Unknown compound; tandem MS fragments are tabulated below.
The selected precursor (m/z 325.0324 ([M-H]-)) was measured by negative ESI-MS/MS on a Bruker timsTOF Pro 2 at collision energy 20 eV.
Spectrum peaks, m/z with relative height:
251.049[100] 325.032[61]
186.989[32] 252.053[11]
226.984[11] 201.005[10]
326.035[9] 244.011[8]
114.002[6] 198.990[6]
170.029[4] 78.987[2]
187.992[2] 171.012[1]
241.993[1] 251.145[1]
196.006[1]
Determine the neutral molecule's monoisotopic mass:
326.0395
Elemental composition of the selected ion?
C13H13N2O4S2-
Note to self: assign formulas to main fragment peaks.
226.984 C9H7O3S2-, 201.005 C8H9O2S2-, 186.989 C7H7O2S2-
State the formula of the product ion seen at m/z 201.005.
C8H9O2S2-
Q: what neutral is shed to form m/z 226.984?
C4H6N2O
Which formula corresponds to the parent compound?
C13H14N2O4S2
Total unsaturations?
8
Functional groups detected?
amide; thioether; benzene ring
Structure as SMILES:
Cc1cc(NC(=O)CSc2ccc(S(C)(=O)=O)cc2)on1
Name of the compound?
2-[(4-methanesulfonylphenyl)sulfanyl]-N-(3-methyl-1,2-oxazol-5-yl)acetamide
